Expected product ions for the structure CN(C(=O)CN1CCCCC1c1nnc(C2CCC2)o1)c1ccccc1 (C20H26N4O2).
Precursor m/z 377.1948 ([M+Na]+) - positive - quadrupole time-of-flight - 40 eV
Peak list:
96.0802 989
137.0702 999
232.0830 34
255.0924 58
